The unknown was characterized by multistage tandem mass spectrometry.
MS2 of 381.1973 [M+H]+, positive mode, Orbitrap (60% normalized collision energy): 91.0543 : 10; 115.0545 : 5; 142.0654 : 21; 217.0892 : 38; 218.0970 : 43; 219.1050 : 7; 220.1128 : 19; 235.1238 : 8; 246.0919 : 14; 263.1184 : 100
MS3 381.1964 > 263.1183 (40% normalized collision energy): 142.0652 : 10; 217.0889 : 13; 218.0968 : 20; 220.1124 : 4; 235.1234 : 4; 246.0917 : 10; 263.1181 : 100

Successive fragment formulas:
C26H25N2O+ -(C9H10)-> C17H15N2O+
FORMULA: C26H24N2O
CLASS: Organoheterocyclic compounds > Quinolines and derivatives > Phenylquinolines
SMILES: CCC(NC(=O)c1c(C)c(-c2ccccc2)nc2ccccc12)c1ccccc1
